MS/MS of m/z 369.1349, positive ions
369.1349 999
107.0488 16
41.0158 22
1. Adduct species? [M+Na]+
2. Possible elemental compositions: C11H25Cl2FN6O (+1.7 ppm), C17H22N4O2S (-1.9 ppm), C19H23ClN2O2 (+2.5 ppm), C18H28Cl2O2 (-2.8 ppm); 34 CHNOPSFCl formulas within 5 ppm
3. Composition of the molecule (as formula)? C17H22N4O2S
4. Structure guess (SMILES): C1CC(C)CN(C(c2ccco2)c2sc3nc(CC)nn3c2O)C1
5. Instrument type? Orbitrap ID-X
6. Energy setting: stepped or merged NCE 20/45/60
